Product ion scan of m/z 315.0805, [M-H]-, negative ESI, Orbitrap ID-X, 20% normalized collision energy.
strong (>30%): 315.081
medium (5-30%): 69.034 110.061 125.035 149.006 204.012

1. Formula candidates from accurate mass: C16H16N2O3S (-1.2 ppm), C10H19Cl2FN4O2 (+2.7 ppm), C9H19ClFN4O3P (+3.3 ppm); 35 CHNOPSFCl formulas within 5 ppm
2. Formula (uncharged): C16H16N2O3S
3. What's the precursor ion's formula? C16H15N2O3S-
4. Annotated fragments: 149.006 C8H5OS-; 110.061 C6H8NO-; 69.034 C4H5O-
5. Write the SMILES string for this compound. Cc1noc(C)c1CC(=O)NCc1cc(-c2ccco2)cs1
